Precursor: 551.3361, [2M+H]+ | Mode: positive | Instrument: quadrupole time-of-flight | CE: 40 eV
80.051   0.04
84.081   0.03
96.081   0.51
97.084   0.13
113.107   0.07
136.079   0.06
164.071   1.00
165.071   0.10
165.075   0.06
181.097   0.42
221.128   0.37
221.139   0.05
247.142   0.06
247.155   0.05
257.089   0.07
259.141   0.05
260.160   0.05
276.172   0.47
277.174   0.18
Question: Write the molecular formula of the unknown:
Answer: C15H21N3O2
Question: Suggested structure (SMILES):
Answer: CCc1nc(O)c(C(=O)NC2CC3(C2)CC3N)cc1C
